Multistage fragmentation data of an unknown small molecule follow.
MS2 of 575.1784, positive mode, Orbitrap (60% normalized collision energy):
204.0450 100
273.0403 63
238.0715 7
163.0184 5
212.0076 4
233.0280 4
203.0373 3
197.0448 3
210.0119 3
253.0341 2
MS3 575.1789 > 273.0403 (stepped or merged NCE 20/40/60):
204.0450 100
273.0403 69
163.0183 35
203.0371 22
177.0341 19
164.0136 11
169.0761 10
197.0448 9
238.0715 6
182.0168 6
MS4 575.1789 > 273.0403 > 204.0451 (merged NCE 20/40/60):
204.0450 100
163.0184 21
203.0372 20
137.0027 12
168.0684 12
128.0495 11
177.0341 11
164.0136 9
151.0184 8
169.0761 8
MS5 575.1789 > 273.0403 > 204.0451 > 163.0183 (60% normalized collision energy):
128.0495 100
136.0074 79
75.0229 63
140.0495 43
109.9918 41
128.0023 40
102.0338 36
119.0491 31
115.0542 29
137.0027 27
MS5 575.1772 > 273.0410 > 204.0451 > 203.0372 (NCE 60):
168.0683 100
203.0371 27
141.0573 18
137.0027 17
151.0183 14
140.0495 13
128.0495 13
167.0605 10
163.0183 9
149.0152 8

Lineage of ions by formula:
C27H27ClF3N6O3+ -(C15H18N4O3)-> C12H9ClF3N2+ -(CF3)-> C11H9ClN2+ -(C2H3N)-> C9H6ClN+
Adduct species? [M+H]+. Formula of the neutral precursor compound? C27H26ClF3N6O3. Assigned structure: CCOC(=O)C(N)Cc1ccc(-c2cc(OC(c3ccc(Cl)cc3-n3ccc(C)n3)C(F)(F)F)nc(N)n2)cc1. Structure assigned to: Telotristat ethyl.
